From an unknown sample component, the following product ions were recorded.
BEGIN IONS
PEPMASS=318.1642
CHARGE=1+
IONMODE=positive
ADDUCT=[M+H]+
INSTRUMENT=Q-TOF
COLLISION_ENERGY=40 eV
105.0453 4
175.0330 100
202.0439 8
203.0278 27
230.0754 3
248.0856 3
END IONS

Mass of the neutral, [M+H]+ basis: 318.1642 - 1.0073 = 317.1569 Da
31 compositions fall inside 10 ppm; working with C17H23N3OS (+2.3 ppm; RDBE 8).
MS2 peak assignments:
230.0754 C12H12N3S+, loss of C5H12O
203.0278 C10H7N2OS+, loss of C7H17N
202.0439 C10H8N3S+, loss of C7H16O
175.0330 C9H7N2S+, loss of C8H17NO
Proposed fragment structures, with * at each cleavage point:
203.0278 *C(=O)Cc1csc(-c2ccccn2)n1
175.0330 *Cc1csc(-c2ccccn2)n1
The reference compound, c1ccc(-c2nc(CC(=O)N(CC)C(C)C(C)C)cs2)nc1, has the formula C17H23N3OS.
